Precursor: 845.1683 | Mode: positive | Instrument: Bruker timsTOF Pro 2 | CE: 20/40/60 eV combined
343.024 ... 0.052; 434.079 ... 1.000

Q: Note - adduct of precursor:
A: [2M+Na]+
Q: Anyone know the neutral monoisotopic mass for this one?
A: 411.0889
Q: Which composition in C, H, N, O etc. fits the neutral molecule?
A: C20H17N3O5S
Q: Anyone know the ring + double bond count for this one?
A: 14
